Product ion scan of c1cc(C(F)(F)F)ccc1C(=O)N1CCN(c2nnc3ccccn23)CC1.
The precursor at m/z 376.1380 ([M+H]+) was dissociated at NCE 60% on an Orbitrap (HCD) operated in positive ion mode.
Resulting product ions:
93.0443 13
94.0521 3
145.0255 9
147.0660 4
161.0817 3
163.0360 2
173.0207 100
242.0784 6
